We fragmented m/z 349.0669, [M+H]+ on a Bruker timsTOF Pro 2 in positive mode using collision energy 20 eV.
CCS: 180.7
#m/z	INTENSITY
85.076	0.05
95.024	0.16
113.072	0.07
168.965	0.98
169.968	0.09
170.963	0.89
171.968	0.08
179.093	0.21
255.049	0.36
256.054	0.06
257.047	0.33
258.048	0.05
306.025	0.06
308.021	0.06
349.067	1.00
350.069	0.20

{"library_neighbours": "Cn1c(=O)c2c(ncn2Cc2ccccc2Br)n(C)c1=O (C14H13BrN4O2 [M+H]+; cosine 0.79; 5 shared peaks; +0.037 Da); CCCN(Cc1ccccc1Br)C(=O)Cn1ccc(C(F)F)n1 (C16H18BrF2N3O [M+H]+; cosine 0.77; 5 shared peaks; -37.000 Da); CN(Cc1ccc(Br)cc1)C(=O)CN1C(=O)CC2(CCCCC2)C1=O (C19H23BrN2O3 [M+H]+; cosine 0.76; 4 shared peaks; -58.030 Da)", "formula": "C15H17BrN4O", "smiles": "O=C(c1cn[nH]c1)N1CCN(Cc2ccc(Br)cc2)CC1", "name": "1-[(4-bromophenyl)methyl]-4-(1H-pyrazole-4-carbonyl)piperazine"}
